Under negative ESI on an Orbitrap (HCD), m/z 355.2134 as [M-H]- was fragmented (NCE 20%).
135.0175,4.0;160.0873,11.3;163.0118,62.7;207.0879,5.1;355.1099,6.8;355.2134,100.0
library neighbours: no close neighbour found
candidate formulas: C12H32N6O4S (+0.3 ppm), C15H29ClN8 (+0.9 ppm), C20H28N4O2 (-1.5 ppm), C11H30FN8O2P (-1.9 ppm), C12H30ClFN8O (-2.3 ppm); 19 CHNOPSFCl formulas within 5 ppm
formula: C20H28N4O2
